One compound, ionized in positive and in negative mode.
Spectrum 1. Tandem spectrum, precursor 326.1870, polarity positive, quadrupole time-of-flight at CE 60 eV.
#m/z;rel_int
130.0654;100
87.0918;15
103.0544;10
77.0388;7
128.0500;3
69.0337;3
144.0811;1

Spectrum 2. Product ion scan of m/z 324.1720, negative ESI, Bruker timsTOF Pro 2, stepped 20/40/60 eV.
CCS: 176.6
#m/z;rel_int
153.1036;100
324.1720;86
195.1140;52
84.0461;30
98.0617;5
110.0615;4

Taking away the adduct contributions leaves 325.1797 from 326.1870 as [M+H]+, 325.1793 from 324.1720 as [M-H]-.
Formula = C19H23N3O2
Fragments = from the [M-H]- precursor, 195.1140 C10H15N2O2-; 153.1036 C8H13N2O-; 110.0615 C6H8NO-; 98.0617 C5H8NO-; 84.0461 C4H6NO-
Smiles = O=C(CCc1c[nH]c2ccccc12)N1CCN(C(=O)C2CC2)CC1
